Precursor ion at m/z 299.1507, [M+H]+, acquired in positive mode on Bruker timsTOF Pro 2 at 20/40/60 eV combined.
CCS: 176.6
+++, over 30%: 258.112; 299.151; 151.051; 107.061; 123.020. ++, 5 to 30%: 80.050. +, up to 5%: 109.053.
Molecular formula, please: C16H18N4O2. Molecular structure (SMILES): C=CCC(NC(=O)c1cnn2c1OCCC2)c1ccncc1. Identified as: N-[1-(pyridin-4-yl)but-3-en-1-yl]-5H,6H,7H-pyrazolo[3,2-b][1,3]oxazine-3-carboxamide.
